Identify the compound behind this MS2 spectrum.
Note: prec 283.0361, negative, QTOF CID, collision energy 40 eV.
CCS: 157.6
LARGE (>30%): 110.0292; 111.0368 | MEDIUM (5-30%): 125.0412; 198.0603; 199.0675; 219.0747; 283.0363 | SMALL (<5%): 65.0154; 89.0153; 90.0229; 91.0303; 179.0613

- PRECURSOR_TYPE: [M-H]-
- Give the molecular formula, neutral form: C12H10F2N2O2S
- What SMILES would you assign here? Cc1cc(F)cc(S(=O)(=O)Nc2ccncc2F)c1
